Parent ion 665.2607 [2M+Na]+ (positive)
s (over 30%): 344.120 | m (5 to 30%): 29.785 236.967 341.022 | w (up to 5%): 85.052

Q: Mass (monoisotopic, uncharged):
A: 321.1365
Q: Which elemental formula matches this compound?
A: C20H19NO3
Q: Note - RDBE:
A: 12
Q: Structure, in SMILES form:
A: Cc1cc(C)c2c(=O)cc(C(=O)Nc3c(C)cccc3C)oc2c1
Q: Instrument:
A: Bruker timsTOF Pro 2
Q: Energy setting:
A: 40 eV
Q: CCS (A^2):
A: 226.2
